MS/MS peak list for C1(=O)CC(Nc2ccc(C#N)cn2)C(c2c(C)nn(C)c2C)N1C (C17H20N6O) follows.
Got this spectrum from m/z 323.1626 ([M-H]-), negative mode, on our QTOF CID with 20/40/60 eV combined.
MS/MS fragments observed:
323.1620; 100 [C17H19N6O-]
278.1508; 10
204.1176; 2
170.0343; 4 [C9H4N3O-]
132.0579; 3 [C7H6N3-]
118.0411; 95 [C6H4N3-]
91.0309; 9 [C5H3N2-]
CCS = 189.2
